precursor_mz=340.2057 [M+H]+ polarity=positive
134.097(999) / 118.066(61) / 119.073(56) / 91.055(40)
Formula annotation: C17H29N3O2S. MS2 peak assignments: 134.097 C9H12N+; 119.073 C8H9N+; 118.066 C8H8N+. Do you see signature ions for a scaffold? 91.055 = benzyl/tropylium. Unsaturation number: 5. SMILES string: CCCS(=O)(=O)NC1CCN(Cc2ccccc2N(C)C)CC1. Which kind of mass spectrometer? Bruker timsTOF Pro 2. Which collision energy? 40 eV. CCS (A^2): 181.6.
